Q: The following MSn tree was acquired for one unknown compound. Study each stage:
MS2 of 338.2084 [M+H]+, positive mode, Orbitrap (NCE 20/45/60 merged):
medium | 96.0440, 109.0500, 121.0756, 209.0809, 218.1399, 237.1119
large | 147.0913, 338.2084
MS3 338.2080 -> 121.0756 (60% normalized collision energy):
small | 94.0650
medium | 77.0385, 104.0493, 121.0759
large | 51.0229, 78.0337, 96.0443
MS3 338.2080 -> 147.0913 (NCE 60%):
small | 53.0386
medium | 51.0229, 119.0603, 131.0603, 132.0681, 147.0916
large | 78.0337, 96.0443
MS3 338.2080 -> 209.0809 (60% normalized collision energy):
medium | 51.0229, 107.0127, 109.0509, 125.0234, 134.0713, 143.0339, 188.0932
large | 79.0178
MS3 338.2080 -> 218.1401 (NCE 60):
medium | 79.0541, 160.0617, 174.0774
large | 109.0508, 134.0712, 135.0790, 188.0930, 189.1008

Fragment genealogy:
C18H24N7+ -(C11H15N5)-> C7H9N2+
C18H24N7+ -(C9H13N5)-> C9H11N2+
C18H24N7+ -(C7H8N2)-> C11H16N5+
Q: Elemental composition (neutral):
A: C18H23N7
Q: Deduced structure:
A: CCCc1c(C)nc2ncnn2c1N1CCN(c2ccccn2)CC1
Q: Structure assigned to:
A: 1-{5-METHYL-6-PROPYL-[1,2,4]TRIAZOLO[1,5-A]PYRIMIDIN-7-YL}-4-(PYRIDIN-2-YL)PIPERAZINE
